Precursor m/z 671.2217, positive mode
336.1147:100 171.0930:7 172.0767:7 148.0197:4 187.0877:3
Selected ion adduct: [2M+H]+
What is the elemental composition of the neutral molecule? C19H14FN3O2
Fragmentation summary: 336.1147 C19H15FN3O2+; 148.0197 C8H3FNO+
Groups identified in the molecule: amide; lactam; nitrile; benzene ring; pyrrolidine; aryl fluoride
Name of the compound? 2-fluoro-5-({2-oxo-1,2-dihydrospiro[indole-3,3'-pyrrolidin]-1'-yl}carbonyl)benzonitrile
Proposed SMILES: N#Cc1cc(C(=O)N2CCC3(C2)C(=O)Nc2ccccc23)ccc1F
Instrument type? Bruker timsTOF Pro 2
Energy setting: 40 eV
Collision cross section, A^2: 256.7
